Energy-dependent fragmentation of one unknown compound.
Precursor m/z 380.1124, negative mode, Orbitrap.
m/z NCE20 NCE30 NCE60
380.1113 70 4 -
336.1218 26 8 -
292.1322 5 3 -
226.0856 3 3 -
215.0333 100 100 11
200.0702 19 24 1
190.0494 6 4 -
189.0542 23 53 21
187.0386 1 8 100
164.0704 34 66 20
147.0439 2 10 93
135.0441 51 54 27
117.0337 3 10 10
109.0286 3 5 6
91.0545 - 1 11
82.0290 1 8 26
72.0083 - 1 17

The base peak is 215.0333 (C12H7O4-) when the collision energy is low and 187.0386 (C11H7O3-) when it is high.
Precursor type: [M-H]-
Formula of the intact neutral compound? C21H19NO6
Which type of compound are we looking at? Organic acids and derivatives > Carboxylic acids and derivatives
What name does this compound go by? EiM07-28439
Propose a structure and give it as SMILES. C(c1ccccc1)C(NC(=O)Cc1c(C)c2ccc(O)cc2oc1=O)C(=O)O
